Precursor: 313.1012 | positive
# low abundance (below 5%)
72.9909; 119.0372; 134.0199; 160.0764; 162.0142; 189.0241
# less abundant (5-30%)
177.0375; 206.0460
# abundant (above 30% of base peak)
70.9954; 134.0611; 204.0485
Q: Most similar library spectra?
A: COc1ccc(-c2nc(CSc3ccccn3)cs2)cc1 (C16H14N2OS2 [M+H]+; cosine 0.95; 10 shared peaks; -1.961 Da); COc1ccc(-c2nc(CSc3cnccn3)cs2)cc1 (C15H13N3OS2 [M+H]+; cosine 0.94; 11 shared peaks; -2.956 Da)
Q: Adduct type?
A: [M+H]+
Q: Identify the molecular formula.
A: C17H16N2O2S
Q: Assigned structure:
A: COc1ccc(-c2nc(COc3ccc(C)cn3)cs2)cc1
Q: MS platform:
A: Bruker timsTOF Pro 2
Q: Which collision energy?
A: 40 eV
Q: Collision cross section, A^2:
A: 172.3
